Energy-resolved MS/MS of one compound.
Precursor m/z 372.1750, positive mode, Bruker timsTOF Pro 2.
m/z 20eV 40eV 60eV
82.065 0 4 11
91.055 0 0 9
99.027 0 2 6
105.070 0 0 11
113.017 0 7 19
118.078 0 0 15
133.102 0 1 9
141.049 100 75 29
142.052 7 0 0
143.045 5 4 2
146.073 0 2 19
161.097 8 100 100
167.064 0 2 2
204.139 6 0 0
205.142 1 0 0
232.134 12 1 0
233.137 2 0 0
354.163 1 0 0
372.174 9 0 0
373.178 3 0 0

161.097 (C11H13O+) becomes the base peak at high energy, while 141.049 (C6H9N2S+) holds that role at low energy.
ADDUCT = [M+H]+
FRAGMENTS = 232.134 C14H18NO2+; 161.097 C11H13O+; 141.049 C6H9N2S+; 118.078 C9H10+; 113.017 C4H5N2S+
FORMULA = C20H25N3O2S
SMILES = CC(NC(=O)c1ccc(C(C)(C)C)cc1)C(=O)Nc1nc(C2CC2)cs1
NAME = 2-[(4-tert-butylphenyl)formamido]-N-(4-cyclopropyl-1,3-thiazol-2-yl)propanamide
